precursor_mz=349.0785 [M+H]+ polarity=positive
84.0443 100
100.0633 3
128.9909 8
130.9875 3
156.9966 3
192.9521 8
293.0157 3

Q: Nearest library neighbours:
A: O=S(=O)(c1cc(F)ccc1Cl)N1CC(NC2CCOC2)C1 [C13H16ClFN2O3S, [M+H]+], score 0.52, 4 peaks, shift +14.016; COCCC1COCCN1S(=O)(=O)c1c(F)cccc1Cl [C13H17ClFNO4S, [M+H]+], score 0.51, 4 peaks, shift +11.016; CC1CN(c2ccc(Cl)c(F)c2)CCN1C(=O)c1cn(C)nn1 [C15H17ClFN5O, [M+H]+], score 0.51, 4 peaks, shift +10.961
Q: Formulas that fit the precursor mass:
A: C14H18ClFN2O3S (+0.4 ppm), C9H12F4N4O6 (+5.5 ppm), C9H18FN2O9P (-6.2 ppm), C16H16ClF3O3 (-8.0 ppm); 117 CHNOPSFCl formulas within 10 ppm
Q: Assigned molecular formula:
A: C14H18ClFN2O3S
Q: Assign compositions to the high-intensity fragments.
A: 192.9521 C6H3ClFO2S+, 128.9909 C6H3ClF+, 84.0443 C4H6NO+
Q: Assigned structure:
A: CC(C)(C)N1CC(NS(=O)(=O)c2cc(F)ccc2Cl)CC1=O
Q: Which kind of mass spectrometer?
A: Bruker timsTOF Pro 2
Q: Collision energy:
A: 40 eV
Q: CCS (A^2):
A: 173.1
